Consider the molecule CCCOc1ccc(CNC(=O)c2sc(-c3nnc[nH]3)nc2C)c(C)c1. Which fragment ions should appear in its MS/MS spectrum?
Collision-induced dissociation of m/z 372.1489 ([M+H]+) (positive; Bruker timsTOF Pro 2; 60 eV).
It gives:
strong (>30%): 121.0652 [C8H9O+]
medium (5-30%): 112.0219 167.0390 [C6H7N4S+] 77.0388 [C6H5+] 91.0546 [C7H7+]
weak (<5%): 210.0431 [C7H8N5OS+] 193.0180 [C7H5N4OS+] 103.0544 [C8H7+]
Collision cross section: 202.8
